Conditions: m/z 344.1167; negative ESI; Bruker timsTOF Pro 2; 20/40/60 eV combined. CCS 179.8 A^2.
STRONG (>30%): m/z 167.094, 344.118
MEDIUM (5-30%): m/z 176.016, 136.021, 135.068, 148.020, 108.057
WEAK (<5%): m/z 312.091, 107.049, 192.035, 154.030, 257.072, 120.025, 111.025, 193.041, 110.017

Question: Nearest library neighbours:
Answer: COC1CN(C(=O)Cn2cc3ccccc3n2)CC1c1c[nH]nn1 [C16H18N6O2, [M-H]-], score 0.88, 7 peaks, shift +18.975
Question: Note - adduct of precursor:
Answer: [M-H]-
Question: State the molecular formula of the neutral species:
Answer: C16H16FN5O3
Question: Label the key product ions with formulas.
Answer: 176.016 C9H3FNO2-; 167.094 C7H11N4O-; 136.021 C7H3FNO-
Question: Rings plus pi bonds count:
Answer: 11
Question: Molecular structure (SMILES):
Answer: COC1CN(C(=O)Cc2noc3ccc(F)cc23)CC1c1c[nH]nn1
